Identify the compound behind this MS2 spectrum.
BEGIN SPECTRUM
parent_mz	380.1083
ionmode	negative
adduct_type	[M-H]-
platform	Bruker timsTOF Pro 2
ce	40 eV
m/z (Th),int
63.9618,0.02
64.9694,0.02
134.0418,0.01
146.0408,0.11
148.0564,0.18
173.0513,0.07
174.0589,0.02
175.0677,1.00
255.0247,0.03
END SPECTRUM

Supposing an [M-H]- ion, M works out to 380.1083 + 1.0073 = 381.1156 Da.
How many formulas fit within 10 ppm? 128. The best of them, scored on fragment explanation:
C17H20FN3O4S -0.7 ppm, 100%
C18H24NO4PS -2.1 ppm, 100%
C20H19N3O3S +2.3 ppm, 100%
C10H20FN9O2S2 -2.5 ppm, 100%
Tie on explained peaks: C17H20FN3O4S vs C20H19N3O3S. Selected C17H20FN3O4S at -0.7 ppm, RDBE 9.
Main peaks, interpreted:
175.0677 C10H8FN2-, loss of C7H11NO4S
173.0513 C10H6FN2-, loss of C7H13NO4S
148.0564 C9H7FN-, loss of C8H12N2O4S
Fragment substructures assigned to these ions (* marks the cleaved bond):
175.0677 *NC(*)Cc1c[nH]c2cc(F)ccc12
173.0513 *NC(*)Cc1c[nH]c2cc(F)ccc12
148.0564 *Cc1c[nH]c2cc(F)ccc12
Note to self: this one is O=C(O)C(Cc1c[nH]c2cc(F)ccc12)NS(=O)(=O)N1CC2CCC1C2, C17H20FN3O4S.
